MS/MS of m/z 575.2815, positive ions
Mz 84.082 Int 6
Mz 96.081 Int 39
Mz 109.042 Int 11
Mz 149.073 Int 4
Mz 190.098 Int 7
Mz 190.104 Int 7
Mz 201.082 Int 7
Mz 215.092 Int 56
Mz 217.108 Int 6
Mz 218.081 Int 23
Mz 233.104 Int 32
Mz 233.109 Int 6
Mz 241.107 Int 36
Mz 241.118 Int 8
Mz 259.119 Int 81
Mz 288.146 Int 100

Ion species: [2M+H]+. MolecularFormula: C14H17N5O2. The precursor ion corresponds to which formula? C28H35N10O4+. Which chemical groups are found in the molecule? amide, primary amine, pyrazole. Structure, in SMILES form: c1(-c2ccn(C)n2)cc(C(=O)NC2CC3(C2)CC3N)no1. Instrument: Bruker timsTOF Pro 2. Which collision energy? 40 eV. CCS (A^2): 246.0.
